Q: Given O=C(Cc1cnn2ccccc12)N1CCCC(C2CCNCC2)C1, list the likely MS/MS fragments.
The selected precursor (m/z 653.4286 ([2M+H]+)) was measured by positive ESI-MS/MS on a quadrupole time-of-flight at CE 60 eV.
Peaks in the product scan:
#ProductMz	Relative
327.219	100
131.062	15
169.171	9
159.056	5
